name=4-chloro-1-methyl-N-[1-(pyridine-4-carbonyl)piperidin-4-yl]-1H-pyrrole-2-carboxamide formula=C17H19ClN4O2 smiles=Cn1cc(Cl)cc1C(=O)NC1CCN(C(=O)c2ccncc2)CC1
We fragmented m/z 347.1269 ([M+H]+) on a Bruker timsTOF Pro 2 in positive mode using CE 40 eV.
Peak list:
m/z:
78.0345,80.0506,82.0659,106.0297,114.0111,135.0559,142.0059,189.1029,232.1090
RA:
0.02,0.16,0.03,0.09,0.05,0.24,1.00,0.14,0.06
CCS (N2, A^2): 195.8
